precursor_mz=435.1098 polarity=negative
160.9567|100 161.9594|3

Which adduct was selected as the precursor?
[M+HCOO]-
What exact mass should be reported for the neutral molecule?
390.1113
Composition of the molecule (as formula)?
C17H24Cl2N2O4
Precursor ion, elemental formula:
C18H25Cl2N2O6-
Top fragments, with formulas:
160.9567 C6H3Cl2O-
Structure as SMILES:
CC(C)OC1CC(NC(=O)NCC(O)COc2cccc(Cl)c2Cl)C1
Which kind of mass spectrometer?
Bruker timsTOF Pro 2
Energy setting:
40 eV
CCS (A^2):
206.3
